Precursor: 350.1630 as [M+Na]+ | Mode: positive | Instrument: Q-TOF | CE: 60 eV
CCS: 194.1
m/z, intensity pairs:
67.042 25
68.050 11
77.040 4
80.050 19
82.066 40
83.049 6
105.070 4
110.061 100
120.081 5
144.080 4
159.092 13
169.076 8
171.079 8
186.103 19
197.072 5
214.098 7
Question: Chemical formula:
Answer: C19H22FN3O
Question: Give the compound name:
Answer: 1-(7-fluoro-1,2,3,4-tetrahydronaphthalen-1-yl)-3-methyl-3-[(5-methylpyridin-2-yl)methyl]urea
Question: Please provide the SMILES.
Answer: N(C)(Cc1ccc(C)cn1)C(=O)NC1CCCc2ccc(F)cc21
